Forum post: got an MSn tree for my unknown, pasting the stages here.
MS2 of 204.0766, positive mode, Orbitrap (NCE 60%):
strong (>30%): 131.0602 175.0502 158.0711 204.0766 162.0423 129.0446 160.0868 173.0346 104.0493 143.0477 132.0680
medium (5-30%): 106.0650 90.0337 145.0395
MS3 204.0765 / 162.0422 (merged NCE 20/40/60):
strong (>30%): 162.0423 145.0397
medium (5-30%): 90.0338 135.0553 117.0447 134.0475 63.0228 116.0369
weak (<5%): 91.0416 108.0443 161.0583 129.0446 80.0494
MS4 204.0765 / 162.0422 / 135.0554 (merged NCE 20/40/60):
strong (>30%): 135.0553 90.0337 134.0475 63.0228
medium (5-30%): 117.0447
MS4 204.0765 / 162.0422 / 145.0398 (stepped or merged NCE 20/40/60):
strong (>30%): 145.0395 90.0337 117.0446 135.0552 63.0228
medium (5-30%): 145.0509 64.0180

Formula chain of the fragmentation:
C10H10N3O2+, minus C2H4N gives C8H6N2O2+, minus HO gives C8H5N2O+
1. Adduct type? [M+H]+
2. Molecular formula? C10H9N3O2
3. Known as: 4-(methylamino)quinazoline-7-carboxylic acid
4. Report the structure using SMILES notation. CNc1ncnc2cc(C(=O)O)ccc12
